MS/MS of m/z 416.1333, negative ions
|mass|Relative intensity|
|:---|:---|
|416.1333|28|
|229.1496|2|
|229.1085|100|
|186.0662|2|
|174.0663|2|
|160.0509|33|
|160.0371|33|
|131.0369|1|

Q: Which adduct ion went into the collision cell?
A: [M-H]-
Q: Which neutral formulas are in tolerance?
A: C20H18F3N5O2 (-1.6 ppm), C11H20F4N9O2P (-1.9 ppm), C19H26Cl2FN3O2 (+4.7 ppm); 80 CHNOPSFCl formulas within 5 ppm
Q: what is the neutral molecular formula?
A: C20H18F3N5O2
Q: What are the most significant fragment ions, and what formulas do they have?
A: 229.1085 C12H13N4O-, 160.0509 C8H6N3O-
Q: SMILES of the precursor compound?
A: O=C(Nc1ccc(C(F)(F)F)cc1)N1CCN(c2ccc(-c3ccco3)nn2)CC1
Q: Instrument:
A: Orbitrap ID-X
Q: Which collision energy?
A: merged NCE 20/30/60
